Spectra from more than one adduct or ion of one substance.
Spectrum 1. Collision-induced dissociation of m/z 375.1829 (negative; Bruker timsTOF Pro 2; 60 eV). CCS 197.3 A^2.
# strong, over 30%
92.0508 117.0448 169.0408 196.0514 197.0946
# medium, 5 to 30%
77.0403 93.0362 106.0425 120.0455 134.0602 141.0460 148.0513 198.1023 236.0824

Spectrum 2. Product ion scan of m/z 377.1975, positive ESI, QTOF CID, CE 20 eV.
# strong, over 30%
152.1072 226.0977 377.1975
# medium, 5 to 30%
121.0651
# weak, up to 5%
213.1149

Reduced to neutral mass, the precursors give 376.1902 from 375.1829 as [M-H]-, 376.1902 from 377.1975 as [M+H]+.
Q: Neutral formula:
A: C22H24N4O2
Q: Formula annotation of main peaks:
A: from the [M-H]- precursor, 236.0824 C14H10N3O-, 196.0514 C11H6N3O-, 169.0408 C10H5N2O-, 134.0602 C8H8NO-, 92.0508 C6H6N-
Q: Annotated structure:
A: COc1ccccc1CN(C)C(=O)Nc1c2c(nn1-c1ccccc1)CCC2
Q: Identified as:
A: 1-[(2-methoxyphenyl)methyl]-1-methyl-3-{2-phenyl-2H,4H,5H,6H-cyclopenta[c]pyrazol-3-yl}urea
